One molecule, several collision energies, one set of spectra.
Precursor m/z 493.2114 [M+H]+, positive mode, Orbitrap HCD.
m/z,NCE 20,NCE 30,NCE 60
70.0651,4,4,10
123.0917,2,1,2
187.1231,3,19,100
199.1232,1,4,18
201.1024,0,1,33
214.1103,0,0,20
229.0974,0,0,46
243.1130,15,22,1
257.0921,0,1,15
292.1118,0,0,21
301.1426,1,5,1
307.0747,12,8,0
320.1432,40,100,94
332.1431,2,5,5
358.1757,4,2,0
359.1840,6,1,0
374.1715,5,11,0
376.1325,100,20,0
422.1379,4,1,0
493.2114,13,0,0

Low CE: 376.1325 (C18H22N3O4S+) most intense. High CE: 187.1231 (C12H15N2+) most intense.
fragments	376.1325 C18H22N3O4S+, 320.1432 C16H22N3O2S+, 307.0747 C14H15N2O4S+, 257.0921 C14H13N2O3+, 243.1130 C14H15N2O2+, 229.0974 C13H13N2O2+, 201.1024 C12H13N2O+, 199.1232 C13H15N2+
formula	C23H32N4O6S
smiles	O=C(CN1C(=O)C2CCCCN2c2ccc(S(=O)(=O)N3CCCC3)cc21)NCC1COCCO1
